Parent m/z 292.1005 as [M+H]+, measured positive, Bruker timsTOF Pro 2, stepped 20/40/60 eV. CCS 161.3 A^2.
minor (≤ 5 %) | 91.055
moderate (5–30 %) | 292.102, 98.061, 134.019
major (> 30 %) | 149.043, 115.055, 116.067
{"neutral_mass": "291.0929", "precursor_ion": "C15H18NO3S+", "formula": "C15H17NO3S", "smiles": "O=C(O)C1CCN(C(=O)C2SCCc3ccccc32)C1"}
